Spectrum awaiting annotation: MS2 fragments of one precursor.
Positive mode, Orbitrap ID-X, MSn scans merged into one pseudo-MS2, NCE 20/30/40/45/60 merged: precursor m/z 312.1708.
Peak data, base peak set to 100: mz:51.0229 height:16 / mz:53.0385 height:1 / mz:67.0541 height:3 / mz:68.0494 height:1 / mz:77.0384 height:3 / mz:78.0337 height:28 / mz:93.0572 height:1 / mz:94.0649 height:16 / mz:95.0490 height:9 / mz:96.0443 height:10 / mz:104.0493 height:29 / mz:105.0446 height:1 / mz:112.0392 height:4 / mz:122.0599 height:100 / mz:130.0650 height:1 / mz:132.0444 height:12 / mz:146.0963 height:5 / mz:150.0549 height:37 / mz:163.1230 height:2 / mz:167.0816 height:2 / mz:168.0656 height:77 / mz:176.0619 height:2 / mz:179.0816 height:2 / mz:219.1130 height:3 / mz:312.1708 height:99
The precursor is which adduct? [M+H]+
Formula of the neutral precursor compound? C18H21N3O2
Annotation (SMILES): O=C(c1ncccc1OCC)N1CCC(Cc2ccncc2)C1
